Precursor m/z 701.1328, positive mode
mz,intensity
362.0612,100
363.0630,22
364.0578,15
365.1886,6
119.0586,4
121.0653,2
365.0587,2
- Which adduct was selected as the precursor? [2M+Na]+
- Elemental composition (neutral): C14H17N3O3S2
- Molecular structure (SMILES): COc1cccc(CS(=O)(=O)c2nnc(N3CCCC3)s2)c1
- Instrument: Bruker timsTOF Pro 2
- Collision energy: 40 eV
- Collision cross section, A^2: 250.9
